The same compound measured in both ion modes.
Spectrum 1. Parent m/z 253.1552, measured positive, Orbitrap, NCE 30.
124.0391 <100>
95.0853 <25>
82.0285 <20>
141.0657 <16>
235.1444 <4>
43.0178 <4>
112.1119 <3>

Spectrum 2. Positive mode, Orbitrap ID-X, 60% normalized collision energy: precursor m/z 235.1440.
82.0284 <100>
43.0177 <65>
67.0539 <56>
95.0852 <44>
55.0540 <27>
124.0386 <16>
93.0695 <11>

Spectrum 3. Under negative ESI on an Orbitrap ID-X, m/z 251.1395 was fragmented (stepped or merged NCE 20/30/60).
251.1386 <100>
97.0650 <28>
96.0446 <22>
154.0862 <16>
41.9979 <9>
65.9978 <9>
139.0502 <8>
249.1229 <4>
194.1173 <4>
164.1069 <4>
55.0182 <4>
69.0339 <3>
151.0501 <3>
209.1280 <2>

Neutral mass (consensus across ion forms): 252.1479 from 253.1552 as [M+H]+; 252.1473 from 235.1440 as [M+H-H2O]+; 252.1468 from 251.1395 as [M-H]-
- Which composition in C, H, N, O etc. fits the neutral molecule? C13H20N2O3
- Give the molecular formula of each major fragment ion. from the [M-H]- precursor, 154.0862 C8H12NO2-; 139.0502 C6H7N2O2-; 97.0650 C6H9O-; 96.0446 C5H6NO-; 41.9979 CNO-
- What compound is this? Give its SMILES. C1CCC(CO)(CNC(=O)c2c(C)noc2C)C1
